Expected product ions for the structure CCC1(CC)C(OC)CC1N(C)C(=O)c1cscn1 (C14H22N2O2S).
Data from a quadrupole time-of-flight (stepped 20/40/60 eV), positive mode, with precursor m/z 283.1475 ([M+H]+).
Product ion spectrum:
mzs <- c(109.102, 111.985, 143.028, 141.128, 67.054, 99.081, 81.070, 71.049, 283.148, 125.017, 79.054, 251.122, 83.990, 85.065, 107.086)
intensities <- c(100, 51, 50, 33, 29, 25, 24, 20, 19, 13, 10, 9, 9, 5, 5)
CCS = 162.7
